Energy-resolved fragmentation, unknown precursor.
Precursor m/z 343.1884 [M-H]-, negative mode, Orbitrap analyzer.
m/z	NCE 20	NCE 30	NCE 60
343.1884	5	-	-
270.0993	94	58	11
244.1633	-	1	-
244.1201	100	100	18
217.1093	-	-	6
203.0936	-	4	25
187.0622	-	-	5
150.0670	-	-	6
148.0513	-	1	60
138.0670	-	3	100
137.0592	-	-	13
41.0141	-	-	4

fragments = 270.0993 C13H12N5O2-; 244.1201 C12H14N5O-; 203.0936 C10H11N4O-; 148.0513 C7H6N3O-
formula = C17H24N6O2
smiles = Cc1nc(-n2nc(C3CC3)cc2NC(=O)NC(C)(C)C)[nH]c(=O)c1C
